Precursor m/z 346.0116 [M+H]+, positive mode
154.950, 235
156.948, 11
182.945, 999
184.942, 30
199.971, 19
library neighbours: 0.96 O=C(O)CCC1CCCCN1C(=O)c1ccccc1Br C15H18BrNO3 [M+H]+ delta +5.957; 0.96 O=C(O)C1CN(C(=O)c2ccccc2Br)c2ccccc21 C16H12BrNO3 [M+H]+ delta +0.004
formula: C13H16BrNO3S
fragments: 182.945 C7H4BrO+; 154.950 C6H4Br+
rdbe: 6
smiles: CS(=O)(=O)CC1(CNC(=O)c2ccc(Br)cc2)CC1
name: 4-bromo-N-{[1-(methanesulfonylmethyl)cyclopropyl]methyl}benzamide
instrument: Bruker timsTOF Pro 2
collision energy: 40 eV
ccs: 168.8
